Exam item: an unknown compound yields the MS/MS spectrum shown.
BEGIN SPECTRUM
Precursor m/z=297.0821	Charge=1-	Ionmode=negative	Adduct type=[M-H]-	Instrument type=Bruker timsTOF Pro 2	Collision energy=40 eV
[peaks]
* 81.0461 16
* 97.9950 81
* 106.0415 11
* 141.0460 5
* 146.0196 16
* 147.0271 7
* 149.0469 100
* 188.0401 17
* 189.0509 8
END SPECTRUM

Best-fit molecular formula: C15H14N4OS
Predicted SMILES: Cn1cc(C(=O)Nc2nc(Cc3ccccc3)cs2)cn1
